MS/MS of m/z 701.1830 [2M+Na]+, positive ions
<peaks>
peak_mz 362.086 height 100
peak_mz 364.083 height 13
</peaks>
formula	C16H21NO3S2
rdbe	7
instrument	Bruker timsTOF Pro 2
collision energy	40 eV
ccs	263.1
